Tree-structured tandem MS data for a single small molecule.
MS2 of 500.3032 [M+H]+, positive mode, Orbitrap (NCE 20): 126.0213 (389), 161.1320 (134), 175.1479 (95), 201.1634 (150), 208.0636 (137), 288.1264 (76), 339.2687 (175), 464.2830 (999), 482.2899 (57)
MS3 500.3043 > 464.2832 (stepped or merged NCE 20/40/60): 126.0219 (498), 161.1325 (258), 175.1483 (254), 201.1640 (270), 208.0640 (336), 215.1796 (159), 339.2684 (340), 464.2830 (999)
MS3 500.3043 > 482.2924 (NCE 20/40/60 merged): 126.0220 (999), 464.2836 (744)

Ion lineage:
C26H46NO6S+ -(H4O2)-> C26H42NO4S+
C26H46NO6S+ -(H2O)-> C26H44NO5S+
1. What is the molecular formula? C26H45NO6S
2. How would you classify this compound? Lipids and lipid-like molecules > Steroids and steroid derivatives > Bile acids, alcohols and derivatives
3. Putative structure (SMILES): CC(CCC(=O)NCCS(=O)(=O)O)C1CCC2C3CCC4CC(O)CCC4(C)C3CC(O)C12C
4. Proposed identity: Taurodeoxycholic acid
5. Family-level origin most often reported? Hominidae
